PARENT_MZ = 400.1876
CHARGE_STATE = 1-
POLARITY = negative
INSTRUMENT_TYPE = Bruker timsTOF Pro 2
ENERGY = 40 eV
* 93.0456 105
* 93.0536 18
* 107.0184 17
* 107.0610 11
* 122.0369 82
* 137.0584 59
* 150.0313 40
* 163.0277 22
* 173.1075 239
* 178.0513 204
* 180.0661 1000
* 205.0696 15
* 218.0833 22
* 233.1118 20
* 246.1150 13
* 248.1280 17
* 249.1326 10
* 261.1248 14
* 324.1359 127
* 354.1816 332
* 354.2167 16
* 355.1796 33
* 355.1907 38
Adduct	[M+HCOO]-
Neutral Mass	355.1896
Precursor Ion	C21H26N3O5-
Fragments	354.1816 C20H24N3O3-; 324.1359 C18H18N3O3-; 180.0661 C9H10NO3-; 178.0513 C9H8NO3-; 173.1075 C11H13N2-
Neutral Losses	CH2O2 (formic acid from the adduct) to 354.1816
Formula	C20H25N3O3
Rdbe	10
Smiles	COc1ccc(C(=O)NCC2CCN(c3ccncc3)CC2)cc1OC
Name	3,4-dimethoxy-N-{[1-(pyridin-4-yl)piperidin-4-yl]methyl}benzamide
